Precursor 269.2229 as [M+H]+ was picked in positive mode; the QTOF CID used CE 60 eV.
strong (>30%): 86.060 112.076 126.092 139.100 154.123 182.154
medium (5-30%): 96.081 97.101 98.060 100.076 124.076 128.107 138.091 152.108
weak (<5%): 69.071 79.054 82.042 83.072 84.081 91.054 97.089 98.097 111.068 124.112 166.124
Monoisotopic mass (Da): 268.2151
Determine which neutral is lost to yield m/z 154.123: C6H13NO
Which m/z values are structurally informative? 100.076 = methylene-morpholinium
Formula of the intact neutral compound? C15H28N2O2
Contained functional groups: amide, tertiary amine, morpholine
Best-matching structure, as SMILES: CC(CN1CCOCC1)NC(=O)C(C)(C)C1CCC1
